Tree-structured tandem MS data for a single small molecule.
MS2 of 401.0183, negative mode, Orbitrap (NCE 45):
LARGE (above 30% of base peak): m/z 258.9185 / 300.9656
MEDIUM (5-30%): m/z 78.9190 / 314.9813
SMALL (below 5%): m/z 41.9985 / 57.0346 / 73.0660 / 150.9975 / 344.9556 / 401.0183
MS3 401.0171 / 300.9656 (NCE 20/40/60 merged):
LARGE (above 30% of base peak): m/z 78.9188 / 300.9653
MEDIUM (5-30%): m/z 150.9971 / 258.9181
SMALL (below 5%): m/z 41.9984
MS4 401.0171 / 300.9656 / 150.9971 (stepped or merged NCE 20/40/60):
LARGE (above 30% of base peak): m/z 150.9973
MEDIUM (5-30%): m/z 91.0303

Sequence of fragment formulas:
C15H18BrN2O4S-, minus C5H8O2 gives C10H10BrN2O2S-, minus C4H7BrO gives C6H3N2OS-
Q: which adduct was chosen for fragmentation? [M-H]-
Deduce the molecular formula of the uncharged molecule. C15H19BrN2O4S
SMILES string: c12[nH]c(=O)n(C(C)(C)C(=O)OC(C)(C)C)c(=O)c1c(C)c(Br)s2
